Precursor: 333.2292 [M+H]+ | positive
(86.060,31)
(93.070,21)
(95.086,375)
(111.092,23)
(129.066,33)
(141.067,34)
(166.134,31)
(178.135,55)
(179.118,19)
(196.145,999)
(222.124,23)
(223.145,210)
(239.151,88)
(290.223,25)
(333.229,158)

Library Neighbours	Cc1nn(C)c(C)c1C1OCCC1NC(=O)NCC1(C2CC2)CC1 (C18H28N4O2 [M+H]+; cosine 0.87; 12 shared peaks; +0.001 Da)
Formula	C18H28N4O2
Smiles	Cc1nn(C)c(C)c1C1OCCC1NC(=O)NC(C1CC1)C1CC1
Instrument	Bruker timsTOF Pro 2
Collision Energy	20 eV
Ccs	184.1
